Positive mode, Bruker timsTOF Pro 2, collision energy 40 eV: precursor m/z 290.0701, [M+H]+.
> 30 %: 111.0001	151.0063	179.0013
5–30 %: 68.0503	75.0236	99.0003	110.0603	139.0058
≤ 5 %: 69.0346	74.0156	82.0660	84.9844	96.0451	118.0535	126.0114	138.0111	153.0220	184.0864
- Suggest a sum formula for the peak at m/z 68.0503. C4H6N+
- Neutral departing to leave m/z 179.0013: C6H9NO
- What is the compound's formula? C14H12ClN3O2
- Double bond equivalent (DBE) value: 10
- Functional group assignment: benzene ring, aryl chloride
- Name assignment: 3-(2-chlorophenyl)-5-[(3,5-dimethyl-1,2-oxazol-4-yl)methyl]-1,2,4-oxadiazole
- What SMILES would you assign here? n1oc(C)c(Cc2nc(-c3ccccc3Cl)no2)c1C
